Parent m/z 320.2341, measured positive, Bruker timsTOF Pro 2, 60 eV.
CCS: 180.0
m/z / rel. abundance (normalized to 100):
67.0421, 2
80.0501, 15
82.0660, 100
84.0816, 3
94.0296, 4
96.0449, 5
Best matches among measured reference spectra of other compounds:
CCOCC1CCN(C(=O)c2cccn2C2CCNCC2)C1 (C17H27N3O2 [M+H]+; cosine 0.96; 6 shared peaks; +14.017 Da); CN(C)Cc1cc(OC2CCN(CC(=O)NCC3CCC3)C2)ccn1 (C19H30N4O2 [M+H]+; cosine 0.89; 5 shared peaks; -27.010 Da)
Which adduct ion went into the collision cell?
[M+H]+
Determine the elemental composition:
C18H29N3O2
PRECURSOR_FORMULA:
C18H30N3O2+
SMILES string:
CC(C)COC1CCN(C(=O)c2cccn2C2CCNCC2)C1
Identify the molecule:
4-{2-[3-(2-methylpropoxy)pyrrolidine-1-carbonyl]-1H-pyrrol-1-yl}piperidine
